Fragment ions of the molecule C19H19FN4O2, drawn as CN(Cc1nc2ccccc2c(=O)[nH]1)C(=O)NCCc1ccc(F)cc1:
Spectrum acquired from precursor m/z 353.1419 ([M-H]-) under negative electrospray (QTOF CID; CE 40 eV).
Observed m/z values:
(145.0410, 17.5) [C8H5N2O-] (158.0485, 2.9) [C9H6N2O-] (188.0830, 100.0) [C10H10N3O-]
CCS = 183.5
